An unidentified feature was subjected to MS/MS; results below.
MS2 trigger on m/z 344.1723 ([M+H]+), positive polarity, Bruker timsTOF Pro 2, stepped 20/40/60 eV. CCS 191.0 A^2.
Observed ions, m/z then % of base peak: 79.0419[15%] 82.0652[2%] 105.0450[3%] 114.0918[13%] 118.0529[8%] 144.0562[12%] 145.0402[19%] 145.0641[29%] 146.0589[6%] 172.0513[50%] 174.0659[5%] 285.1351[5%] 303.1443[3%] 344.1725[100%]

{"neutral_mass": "343.1644", "precursor_ion": "C17H22N5O3+", "fragments": "285.1351 C15H17N4O2+; 174.0659 C9H8N3O+; 172.0513 C9H6N3O+; 145.0402 C8H5N2O+; 144.0562 C8H6N3+; 118.0529 C7H6N2+; 114.0918 C6H12NO+; 79.0419 C5H5N+", "formula": "C17H21N5O3", "rdbe": "10", "groups": "amide, methoxy, pyridine, pyrrolidine, pyrazole", "smiles": "C1(COC)(C(=O)NC)CCCN1C(=O)c1cnn(-c2ccncc2)c1"}
